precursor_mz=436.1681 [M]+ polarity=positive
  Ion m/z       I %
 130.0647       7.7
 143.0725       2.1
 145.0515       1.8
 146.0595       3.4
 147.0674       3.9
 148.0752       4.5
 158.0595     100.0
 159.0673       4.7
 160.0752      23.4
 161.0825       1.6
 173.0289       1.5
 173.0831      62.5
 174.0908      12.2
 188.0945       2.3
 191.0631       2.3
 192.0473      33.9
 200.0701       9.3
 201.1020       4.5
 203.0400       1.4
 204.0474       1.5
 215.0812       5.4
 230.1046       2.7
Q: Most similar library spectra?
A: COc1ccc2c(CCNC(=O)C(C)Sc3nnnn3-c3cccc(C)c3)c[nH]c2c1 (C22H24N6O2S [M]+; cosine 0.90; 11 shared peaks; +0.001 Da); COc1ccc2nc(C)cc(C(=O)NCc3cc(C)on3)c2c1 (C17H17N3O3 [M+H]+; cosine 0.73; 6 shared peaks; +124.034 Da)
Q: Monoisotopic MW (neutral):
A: 436.1681
Q: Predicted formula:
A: C22H24N6O2S
Q: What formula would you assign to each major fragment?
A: 215.0812 C12H11N2O2+, 201.1020 C12H13N2O+, 200.0701 C12H10NO2+, 174.0908 C11H12NO+, 160.0752 C10H10NO+, 158.0595 C10H8NO+, 148.0752 C9H10NO+, 130.0647 C9H8N+
Q: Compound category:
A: Azoles / Tetrazoles
Q: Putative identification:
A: 2-[1-(2-ethylphenyl)tetrazol-5-yl]sulfanyl-N-[2-(6-methoxy-1H-indol-3-yl)ethyl]acetamide
Q: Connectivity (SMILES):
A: CCc1ccccc1-n1nnnc1SCC(=O)NCCc1c[nH]c2cc(OC)ccc12
Q: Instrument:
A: Orbitrap ID-X
Q: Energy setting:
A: 60% (normalized)
